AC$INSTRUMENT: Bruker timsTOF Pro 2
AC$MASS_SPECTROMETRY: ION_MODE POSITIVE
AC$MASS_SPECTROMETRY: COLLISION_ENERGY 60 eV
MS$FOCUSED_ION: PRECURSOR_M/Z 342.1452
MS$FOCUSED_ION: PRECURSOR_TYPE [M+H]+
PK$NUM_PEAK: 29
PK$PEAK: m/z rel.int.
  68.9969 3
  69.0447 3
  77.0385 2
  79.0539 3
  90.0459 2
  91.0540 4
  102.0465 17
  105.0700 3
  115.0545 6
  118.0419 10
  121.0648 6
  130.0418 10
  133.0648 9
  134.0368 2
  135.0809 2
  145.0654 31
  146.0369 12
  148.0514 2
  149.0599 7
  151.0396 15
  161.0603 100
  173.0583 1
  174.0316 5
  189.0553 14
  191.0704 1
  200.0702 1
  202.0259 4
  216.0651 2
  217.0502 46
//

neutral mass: 341.1376
formula: C18H19N3O4
groups: amide; methoxy; benzene ring; imidazole
smiles: COc1ccc2c(CC(=O)NCCCn3ccnc3)cc(=O)oc2c1
